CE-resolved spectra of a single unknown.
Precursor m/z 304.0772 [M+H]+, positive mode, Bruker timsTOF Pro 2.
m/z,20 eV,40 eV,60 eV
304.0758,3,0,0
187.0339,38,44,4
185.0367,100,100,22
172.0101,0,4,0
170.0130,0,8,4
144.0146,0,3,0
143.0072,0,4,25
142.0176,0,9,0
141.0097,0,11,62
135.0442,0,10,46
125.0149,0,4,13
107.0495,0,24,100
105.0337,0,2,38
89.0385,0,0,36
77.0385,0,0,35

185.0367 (C9H10ClO2+) rules the low-energy spectrum, and 107.0495 (C7H7O+) rules the high-energy one.
FRAGMENTS	185.0367 C9H10ClO2+; 141.0097 C7H6ClO+; 135.0442 C8H7O2+; 125.0149 C7H6Cl+; 107.0495 C7H7O+; 105.0337 C7H5O+; 89.0385 C7H5+; 77.0385 C6H5+
FORMULA	C13H18ClNO3S
SMILES	COc1ccc(CN2CCS(=O)CC2)c(Cl)c1OC
